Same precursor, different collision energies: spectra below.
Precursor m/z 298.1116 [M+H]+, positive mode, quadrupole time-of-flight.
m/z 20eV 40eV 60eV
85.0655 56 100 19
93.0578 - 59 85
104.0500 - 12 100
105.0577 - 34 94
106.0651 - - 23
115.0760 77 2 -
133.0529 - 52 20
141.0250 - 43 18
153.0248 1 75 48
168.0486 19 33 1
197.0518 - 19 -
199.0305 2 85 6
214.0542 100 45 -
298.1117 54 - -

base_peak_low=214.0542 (C9H12NO3S+); base_peak_high=104.0500 (C7H6N+)
Provide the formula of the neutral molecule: C14H19NO4S. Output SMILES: O=S(C)c1cccc(NC(=O)COCC2CCCO2)c1.
